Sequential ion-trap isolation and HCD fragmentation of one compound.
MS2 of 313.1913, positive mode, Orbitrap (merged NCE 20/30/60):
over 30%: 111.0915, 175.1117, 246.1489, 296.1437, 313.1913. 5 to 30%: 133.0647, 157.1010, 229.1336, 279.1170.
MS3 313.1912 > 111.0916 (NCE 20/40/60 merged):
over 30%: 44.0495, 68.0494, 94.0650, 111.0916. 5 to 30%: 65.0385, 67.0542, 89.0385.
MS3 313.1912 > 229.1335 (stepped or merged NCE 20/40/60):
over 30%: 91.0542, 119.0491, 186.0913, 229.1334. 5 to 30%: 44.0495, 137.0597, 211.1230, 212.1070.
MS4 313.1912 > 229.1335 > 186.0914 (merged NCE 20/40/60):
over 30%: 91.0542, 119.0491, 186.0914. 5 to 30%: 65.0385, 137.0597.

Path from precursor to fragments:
C19H25N2O2+ -(C13H14O2)-> C6H11N2+
C19H25N2O2+ -(C5H8O)-> C14H17N2O+ -(C2H5N)-> C12H12NO+
1. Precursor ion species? [M+H]+
2. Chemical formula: C19H24N2O2
3. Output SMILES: CC1(C)CCc2cc(CC(=O)NCCn3cccc3)ccc2O1
